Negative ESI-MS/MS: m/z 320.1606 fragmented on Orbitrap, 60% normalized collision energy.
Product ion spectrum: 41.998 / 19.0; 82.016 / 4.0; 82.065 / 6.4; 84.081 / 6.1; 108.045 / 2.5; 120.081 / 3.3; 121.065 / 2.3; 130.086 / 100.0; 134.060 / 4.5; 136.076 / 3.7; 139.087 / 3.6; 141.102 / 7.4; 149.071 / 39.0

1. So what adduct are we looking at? [M-H]-
2. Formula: C16H23N3O4
3. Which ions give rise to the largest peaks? 149.071 C8H9N2O-, 130.086 C6H12NO2-, 84.081 C5H10N-, 82.065 C5H8N-, 41.998 CNO-
4. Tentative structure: n1(CC(=O)NC(CC(C)C)C(=O)O)nc2c(cc1=O)CCCC2
